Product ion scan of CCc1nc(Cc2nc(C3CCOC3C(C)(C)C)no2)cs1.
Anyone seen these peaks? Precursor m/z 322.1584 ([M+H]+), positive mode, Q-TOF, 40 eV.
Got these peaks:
peakList <- data.frame(m_z = c(126.0381, 169.1341, 154.0330, 152.1080, 70.9952, 109.1021, 123.0925, 151.1240, 154.1107, 84.0811, 67.0546, 112.0766, 83.0860, 134.0971, 122.0975, 81.0703, 136.1001, 94.0661, 107.0866),
  int = c(1000, 334, 306, 186, 157, 111, 95, 94, 75, 74, 59, 49, 48, 43, 38, 36, 33, 28, 27),
  annotation = c("C6H8NS+", "C9H17N2O+", NA, NA, NA, "C8H13+", "C7H11N2+", "C9H15N2+", "C8H14N2O+", NA, "C5H7+", NA, "C6H11+", NA, NA, "C6H9+", "C8H12N2+", NA, "C8H11+"))
